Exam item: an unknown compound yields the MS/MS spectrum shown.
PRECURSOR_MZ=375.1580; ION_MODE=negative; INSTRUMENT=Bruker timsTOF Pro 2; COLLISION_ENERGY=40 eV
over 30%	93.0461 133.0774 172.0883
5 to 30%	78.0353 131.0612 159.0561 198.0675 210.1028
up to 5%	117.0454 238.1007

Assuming [M-H]-, subtracting the adduct gives 375.1580 + 1.0073 = 376.1653 Da for the neutral.
Of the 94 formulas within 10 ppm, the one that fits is C20H20N6O2 (+1.3 ppm, RDBE 14).
Candidate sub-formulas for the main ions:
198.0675 C11H8N3O-, loss of C9H11N3O
172.0883 C10H10N3-, loss of C10H9N3O2
133.0774 C8H9N2-, loss of C12H10N4O2
93.0461 C5H5N2-, loss of C15H14N4O2
78.0353 C5H4N-, loss of C15H15N5O2
Fragment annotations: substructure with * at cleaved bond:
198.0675 *C(=O)c1cnn(-c2ccccn2)c1CC
172.0883 *c1cnn(-c2ccccn2)c1CC
133.0774 *Nc1ccc2c(c1)N(*)CC2
93.0461 *c1cnn(*)c1CC
Confirmed: CCc1c(C(=O)Nc2ccc3c(c2)N(C(N)=O)CC3)cnn1-c1ccccn1 (C20H20N6O2).
